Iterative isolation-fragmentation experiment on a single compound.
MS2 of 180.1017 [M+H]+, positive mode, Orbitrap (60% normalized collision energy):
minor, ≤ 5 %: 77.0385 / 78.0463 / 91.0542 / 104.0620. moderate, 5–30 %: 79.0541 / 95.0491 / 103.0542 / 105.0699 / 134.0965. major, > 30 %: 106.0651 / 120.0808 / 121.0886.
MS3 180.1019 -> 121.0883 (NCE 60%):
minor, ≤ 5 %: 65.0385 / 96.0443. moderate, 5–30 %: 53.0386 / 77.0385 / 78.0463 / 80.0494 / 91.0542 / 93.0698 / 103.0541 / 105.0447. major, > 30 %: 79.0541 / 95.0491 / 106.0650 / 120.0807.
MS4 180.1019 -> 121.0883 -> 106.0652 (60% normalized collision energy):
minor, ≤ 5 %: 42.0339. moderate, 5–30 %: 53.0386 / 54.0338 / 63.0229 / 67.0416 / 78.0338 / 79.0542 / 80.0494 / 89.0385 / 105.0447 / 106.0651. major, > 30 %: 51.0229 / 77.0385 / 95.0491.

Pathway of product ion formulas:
C10H14NO2+ -(C2H3O2)-> C8H11N+ -(CH3)-> C7H8N+
FORMULA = C10H13NO2
SMILES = C(Nc1c(C)cccc1C)C(=O)O
